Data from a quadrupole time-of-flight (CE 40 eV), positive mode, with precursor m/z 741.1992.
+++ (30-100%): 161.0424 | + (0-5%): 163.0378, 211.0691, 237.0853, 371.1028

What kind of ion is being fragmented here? [2M+H]+. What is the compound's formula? C17H17F3N2O2S. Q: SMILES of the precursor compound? CC(NC(=O)C1CCC(C(F)(F)F)NC1=O)c1cc2ccccc2s1.
